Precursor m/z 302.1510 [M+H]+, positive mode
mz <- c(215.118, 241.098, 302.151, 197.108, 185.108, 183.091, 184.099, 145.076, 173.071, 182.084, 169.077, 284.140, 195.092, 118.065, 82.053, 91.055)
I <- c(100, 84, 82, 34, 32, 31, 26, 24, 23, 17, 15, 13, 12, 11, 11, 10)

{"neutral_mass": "301.1426", "formula": "C16H19N3O3", "fragments": "241.098 C14H13N2O2+, 215.118 C13H15N2O+, 197.108 C13H13N2+, 185.108 C12H13N2+, 183.091 C12H11N2+, 182.084 C12H10N2+, 173.071 C10H9N2O+, 145.076 C9H9N2+", "rdbe": "9", "smiles": "c1cn(-c2ccccc2)c(C2OCCC2C(=O)NCCO)n1", "instrument": "Bruker timsTOF Pro 2", "collision_energy": "stepped 20/40/60 eV", "ccs": "169.5"}
